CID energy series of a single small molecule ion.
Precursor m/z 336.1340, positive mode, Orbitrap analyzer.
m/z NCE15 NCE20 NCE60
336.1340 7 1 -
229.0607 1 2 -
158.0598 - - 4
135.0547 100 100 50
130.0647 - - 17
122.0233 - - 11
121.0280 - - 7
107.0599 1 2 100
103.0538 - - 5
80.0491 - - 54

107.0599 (C6H7N2+) becomes the base peak at high energy, while 135.0547 (C7H7N2O+) holds that role at low energy.
Anyone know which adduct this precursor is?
[M+H]+
Which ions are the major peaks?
135.0547 C7H7N2O+, 122.0233 C6H4NO2+, 107.0599 C6H7N2+, 80.0491 C5H6N+
Which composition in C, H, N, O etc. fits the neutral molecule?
C19H17N3O3
Which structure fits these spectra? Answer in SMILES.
Cc1ccc(NC(=O)N2N=C(c3ccco3)CC2c2ccco2)cc1
